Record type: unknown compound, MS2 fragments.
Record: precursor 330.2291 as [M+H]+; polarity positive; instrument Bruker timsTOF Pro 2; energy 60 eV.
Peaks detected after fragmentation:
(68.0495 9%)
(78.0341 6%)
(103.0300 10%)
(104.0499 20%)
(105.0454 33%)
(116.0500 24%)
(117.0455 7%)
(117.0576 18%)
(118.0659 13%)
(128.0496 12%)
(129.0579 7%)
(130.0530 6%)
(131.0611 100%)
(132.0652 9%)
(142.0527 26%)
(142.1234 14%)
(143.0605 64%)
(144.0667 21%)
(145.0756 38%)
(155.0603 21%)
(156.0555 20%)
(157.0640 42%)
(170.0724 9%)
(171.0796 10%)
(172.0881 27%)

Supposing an [M+H]+ ion, M works out to 330.2291 - 1.0073 = 329.2218 Da.
Candidate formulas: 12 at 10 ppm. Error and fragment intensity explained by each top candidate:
C18H27N5O +0.8 ppm, 95%
C15H28FN5O2 -2.7 ppm, 17%
C16H32N3O2P -4.2 ppm, 15%
C17H31NO5 +4.9 ppm, 16%
Preferred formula C18H27N5O -- +0.8 ppm, RDBE 8, strongest fragment support.
Fragment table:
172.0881 C10H10N3+, loss of C8H18N2O
145.0756 C9H9N2+, loss of C9H19N3O
143.0605 C9H7N2+, loss of C9H21N3O
131.0611 C8H7N2+, loss of C10H21N3O
105.0454 C6H5N2+, loss of C12H23N3O
Fragment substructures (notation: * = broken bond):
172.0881 *Cc1cn(C)nc1-c1cccnc1
The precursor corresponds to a C18H27N5O species with structure Cn1cc(CNCC2CCN(CCO)CC2)c(-c2cccnc2)n1.
